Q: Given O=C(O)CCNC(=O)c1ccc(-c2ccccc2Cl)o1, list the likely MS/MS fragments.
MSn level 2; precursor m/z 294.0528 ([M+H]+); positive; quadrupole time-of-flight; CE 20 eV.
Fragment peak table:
strong (>30%): 205.0056 234.0323
medium (5-30%): 276.0427
weak (<5%): 222.0334 294.0527
